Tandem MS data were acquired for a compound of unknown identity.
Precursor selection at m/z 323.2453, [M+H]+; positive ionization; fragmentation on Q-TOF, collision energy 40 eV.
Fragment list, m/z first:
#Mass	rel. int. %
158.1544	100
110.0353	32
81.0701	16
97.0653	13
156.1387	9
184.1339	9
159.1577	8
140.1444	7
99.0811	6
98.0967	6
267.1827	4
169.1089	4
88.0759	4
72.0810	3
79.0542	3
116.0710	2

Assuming [M+H]+, what neutral mass results? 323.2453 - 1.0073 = 322.2380 Da.
Considering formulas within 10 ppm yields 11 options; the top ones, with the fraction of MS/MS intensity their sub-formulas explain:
C10H30N10S +1.4 ppm, 80%
C15H35N2O3P -1.6 ppm, 79%
C17H30N4O2 +3.6 ppm, 97%
Note: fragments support C17H30N4O2 best. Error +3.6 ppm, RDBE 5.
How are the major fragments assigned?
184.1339 C10H18NO2+, loss of C7H13N3
158.1544 C9H20NO+, loss of C8H11N3O
156.1387 C9H18NO+, loss of C8H13N3O
140.1444 C9H18N+, loss of C8H13N3O2
110.0353 C4H4N3O+, loss of C13H27NO
99.0811 C6H11O+, loss of C11H20N4O
98.0967 C6H12N+, loss of C11H19N3O2
97.0653 C6H9O+, loss of C11H22N4O
81.0701 C6H9+, loss of C11H22N4O2
Possible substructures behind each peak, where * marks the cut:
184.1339 *C(=O)N(CCC)CC1CCCCO1
158.1544 *N(CCC)CC1CCCCO1
156.1387 *N(CCC)CC1CCCCO1
110.0353 *C(=O)Nc1cnn(*)c1
All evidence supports C17H30N4O2 with the connectivity O1CCCCC1CN(CCC)C(=O)Nc1cnn(C(C)(C)C)c1.
